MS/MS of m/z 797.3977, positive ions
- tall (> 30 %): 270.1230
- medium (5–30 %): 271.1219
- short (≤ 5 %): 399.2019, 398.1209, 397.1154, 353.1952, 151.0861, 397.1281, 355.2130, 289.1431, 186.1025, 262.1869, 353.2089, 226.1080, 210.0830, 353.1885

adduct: [2M+H]+
neutral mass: 398.1954
formula: C21H26N4O4
groups: carboxylic acid; amide; benzene ring; piperidine; pyrazole
smiles: Cc1nn(C(C)C)cc1C(=O)Nc1cccc(C(=O)N2CCCCC2C(=O)O)c1
instrument: Bruker timsTOF Pro 2
collision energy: 60 eV
ccs: 280.9
